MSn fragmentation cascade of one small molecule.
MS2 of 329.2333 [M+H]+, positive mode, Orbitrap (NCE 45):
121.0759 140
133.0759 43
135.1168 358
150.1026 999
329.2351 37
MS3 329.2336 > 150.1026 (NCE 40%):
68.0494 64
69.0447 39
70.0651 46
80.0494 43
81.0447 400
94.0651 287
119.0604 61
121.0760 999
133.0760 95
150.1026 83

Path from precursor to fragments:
C19H29N4O+ -(C11H17NO)-> C8H12N3+
1. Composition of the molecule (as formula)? C19H28N4O
2. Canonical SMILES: O=C(CN1CCCC1c1ccn[nH]1)NC1C2CC3CC(C2)CC1C3
